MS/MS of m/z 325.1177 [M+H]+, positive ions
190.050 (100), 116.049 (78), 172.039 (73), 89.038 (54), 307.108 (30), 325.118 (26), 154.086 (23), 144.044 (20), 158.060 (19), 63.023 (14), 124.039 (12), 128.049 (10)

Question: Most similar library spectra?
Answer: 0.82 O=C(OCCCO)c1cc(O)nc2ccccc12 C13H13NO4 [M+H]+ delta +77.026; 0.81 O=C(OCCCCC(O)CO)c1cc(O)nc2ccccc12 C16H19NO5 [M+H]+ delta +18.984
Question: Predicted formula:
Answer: C18H16N2O4
Question: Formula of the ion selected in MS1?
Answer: C18H17N2O4+
Question: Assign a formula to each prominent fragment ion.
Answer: 172.039 C10H6NO2+, 116.049 C8H6N+, 89.038 C7H5+
Question: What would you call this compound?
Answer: N-(2,4-dimethoxyphenyl)-4-hydroxyquinoline-3-carboxamide
Question: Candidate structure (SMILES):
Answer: COc1ccc(NC(=O)c2c[nH]c3ccccc3c2=O)c(OC)c1
Question: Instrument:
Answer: Orbitrap ID-X, MSn scans merged into one pseudo-MS2
Question: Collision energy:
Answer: stepped or merged NCE 20/30/40/60
